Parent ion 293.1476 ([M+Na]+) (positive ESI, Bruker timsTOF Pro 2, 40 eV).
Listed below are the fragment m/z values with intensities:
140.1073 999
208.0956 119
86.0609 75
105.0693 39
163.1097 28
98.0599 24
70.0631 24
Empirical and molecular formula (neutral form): C13H22N2O4. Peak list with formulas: 208.0956 C9H15NNaO3+; 140.1073 C8H14NO+; 86.0609 C4H8NO+. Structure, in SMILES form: CC(C)C(C(=O)N(C)CCC(=O)O)N1CCCC1=O. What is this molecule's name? 3-[N,3-dimethyl-2-(2-oxopyrrolidin-1-yl)butanamido]propanoic acid.
